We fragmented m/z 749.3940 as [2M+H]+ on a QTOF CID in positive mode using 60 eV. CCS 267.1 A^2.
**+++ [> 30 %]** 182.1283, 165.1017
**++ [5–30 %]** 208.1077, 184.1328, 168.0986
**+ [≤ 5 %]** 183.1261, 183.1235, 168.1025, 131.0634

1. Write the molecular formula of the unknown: C17H25F3N4O2
2. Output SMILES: CCc1n[nH]c(=O)c(CNC(=O)NC2CCC(C(F)(F)F)CC2)c1CC
